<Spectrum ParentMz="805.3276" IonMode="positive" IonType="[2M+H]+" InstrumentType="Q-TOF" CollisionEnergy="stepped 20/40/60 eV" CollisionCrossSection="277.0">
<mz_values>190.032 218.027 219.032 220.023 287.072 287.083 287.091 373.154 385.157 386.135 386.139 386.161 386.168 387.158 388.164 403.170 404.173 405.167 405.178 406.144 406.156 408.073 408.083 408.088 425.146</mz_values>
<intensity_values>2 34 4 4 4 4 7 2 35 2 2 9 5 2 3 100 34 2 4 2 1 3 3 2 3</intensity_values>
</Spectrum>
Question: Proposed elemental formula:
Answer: C21H26N2O4S
Question: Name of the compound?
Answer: 3-{1-[2-(4-methoxyphenyl)-1,3-thiazole-5-carbonyl]pyrrolidin-2-yl}-4-methyloxan-4-ol
Question: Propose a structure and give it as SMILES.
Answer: COc1ccc(-c2ncc(C(=O)N3CCCC3C3COCCC3(C)O)s2)cc1
